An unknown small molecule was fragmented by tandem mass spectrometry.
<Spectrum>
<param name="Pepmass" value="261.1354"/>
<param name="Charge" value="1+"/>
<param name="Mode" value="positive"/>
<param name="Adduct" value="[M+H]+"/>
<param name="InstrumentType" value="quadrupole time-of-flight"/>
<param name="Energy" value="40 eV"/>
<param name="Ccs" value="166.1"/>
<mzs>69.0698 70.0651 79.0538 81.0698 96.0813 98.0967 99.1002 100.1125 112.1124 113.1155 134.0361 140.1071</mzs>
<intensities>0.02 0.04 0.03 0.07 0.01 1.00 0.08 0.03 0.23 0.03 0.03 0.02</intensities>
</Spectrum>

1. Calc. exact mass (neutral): 260.1273
2. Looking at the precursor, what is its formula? C13H17N4O2+
3. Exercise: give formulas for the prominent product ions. 112.1124 C7H14N+; 98.0967 C6H12N+; 81.0698 C6H9+; 70.0651 C4H8N+
4. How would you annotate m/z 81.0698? C6H9+
5. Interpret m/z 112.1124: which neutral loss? C6H3N3O2
6. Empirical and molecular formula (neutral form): C13H16N4O2
7. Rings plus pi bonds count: 8
8. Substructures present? amide, nitrile, pyrimidine
9. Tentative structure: N#Cc1cncn(CC(=O)N2CCCCCC2)c1=O
